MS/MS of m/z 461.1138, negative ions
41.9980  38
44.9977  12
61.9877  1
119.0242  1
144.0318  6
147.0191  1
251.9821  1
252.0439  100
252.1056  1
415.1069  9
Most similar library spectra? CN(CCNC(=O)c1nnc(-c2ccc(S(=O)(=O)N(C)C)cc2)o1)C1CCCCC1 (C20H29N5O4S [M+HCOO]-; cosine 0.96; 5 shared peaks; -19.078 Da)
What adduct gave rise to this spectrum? [M+HCOO]-
Neutral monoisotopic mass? 416.1154
Which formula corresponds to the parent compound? C19H20N4O5S
Precursor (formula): C20H21N4O7S-
Compound: 5-[4-(DIMETHYLSULFAMOYL)PHENYL]-N-[(2-METHOXYPHENYL)METHYL]-1,3,4-OXADIAZOLE-2-CARBOXAMIDE
Structural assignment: COc1ccccc1CNC(=O)c1nnc(-c2ccc(S(=O)(=O)N(C)C)cc2)o1
Instrument: Orbitrap ID-X
CE: stepped or merged NCE 15/20/60
